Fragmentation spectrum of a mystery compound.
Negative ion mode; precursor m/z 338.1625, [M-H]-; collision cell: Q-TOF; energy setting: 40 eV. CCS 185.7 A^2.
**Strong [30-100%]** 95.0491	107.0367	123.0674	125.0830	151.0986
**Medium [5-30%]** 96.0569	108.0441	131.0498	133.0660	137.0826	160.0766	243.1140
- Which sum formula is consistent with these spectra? C18H21N5O2
- Output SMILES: c1(CNC(=O)C2Cn3c(C)nnc3CN2C)oc2ccccc2c1C
